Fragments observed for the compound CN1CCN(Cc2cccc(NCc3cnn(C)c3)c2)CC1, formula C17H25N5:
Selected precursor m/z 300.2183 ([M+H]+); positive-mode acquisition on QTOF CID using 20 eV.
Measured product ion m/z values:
strong (>30%): 118.0660 200.1193 300.2189
medium (5-30%): 95.0615 99.0926 204.1506
